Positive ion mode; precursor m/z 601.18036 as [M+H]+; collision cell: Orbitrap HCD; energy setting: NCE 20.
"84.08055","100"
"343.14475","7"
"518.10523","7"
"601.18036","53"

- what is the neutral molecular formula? C31H29ClN6O3S
- Which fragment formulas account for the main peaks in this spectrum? 518.10523 C26H21ClN5O3S+, 84.08055 C5H10N+
- Key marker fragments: 84.08055 = tetrahydropyridinium (piperidine type)
- Ontology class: Organoheterocyclic compounds > Diazines > Pyrimidines and pyrimidine derivatives
- Title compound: Kira8
- Elucidated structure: Cc1ccc2c(NS(=O)(=O)c3ccccc3Cl)cccc2c1Oc1ncccc1-c1ccnc(NC2CCCNC2)n1
